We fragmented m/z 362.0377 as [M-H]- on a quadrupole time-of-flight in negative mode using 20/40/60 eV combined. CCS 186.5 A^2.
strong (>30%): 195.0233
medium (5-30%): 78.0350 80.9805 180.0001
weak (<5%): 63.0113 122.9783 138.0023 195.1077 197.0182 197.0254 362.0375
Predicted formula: C16H14ClN3O3S
Structure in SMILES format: Cn1c(=O)c2cc(C(=O)NCc3ccccc3Cl)sc2n(C)c1=O
